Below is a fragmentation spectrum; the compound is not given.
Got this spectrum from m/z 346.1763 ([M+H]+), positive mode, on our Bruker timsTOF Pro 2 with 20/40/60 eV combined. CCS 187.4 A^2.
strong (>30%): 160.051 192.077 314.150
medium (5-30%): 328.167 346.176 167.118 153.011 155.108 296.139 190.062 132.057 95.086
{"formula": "C18H23N3O4", "rdbe": "9", "smiles": "CCC1CC(CC(=O)Nc2ccn3ncc(C(=O)OC)c3c2)CCO1"}
